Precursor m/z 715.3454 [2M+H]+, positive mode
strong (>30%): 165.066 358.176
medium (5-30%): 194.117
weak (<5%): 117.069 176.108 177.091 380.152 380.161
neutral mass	357.1689
formula	C19H23N3O4
fragments	358.176 C19H24N3O4+; 194.117 C11H16NO2+; 165.066 C8H9N2O2+
smiles	O=c1cc(C)c(NC(=O)NC(CCC(=O)O)Cc2ccccc2)cn1C
instrument	Bruker timsTOF Pro 2
collision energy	stepped 20/40/60 eV
ccs	261.2
